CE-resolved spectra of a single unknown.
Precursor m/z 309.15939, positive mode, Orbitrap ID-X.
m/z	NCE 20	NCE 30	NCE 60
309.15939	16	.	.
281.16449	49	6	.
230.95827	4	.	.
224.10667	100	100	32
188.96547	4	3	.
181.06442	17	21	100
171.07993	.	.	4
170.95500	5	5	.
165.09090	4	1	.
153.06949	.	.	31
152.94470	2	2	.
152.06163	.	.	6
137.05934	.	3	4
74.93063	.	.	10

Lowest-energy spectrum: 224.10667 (C15H14NO+) on top. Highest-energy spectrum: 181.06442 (C13H9O+) on top.
{"adduct": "[M+H]+", "fragments": "281.16449 C18H21N2O+, 224.10667 C15H14NO+, 181.06442 C13H9O+, 153.06949 C12H9+", "formula": "C19H20N2O2", "smiles": "CCC1C(=O)NCCN1C(=O)c1ccc(-c2ccccc2)cc1"}
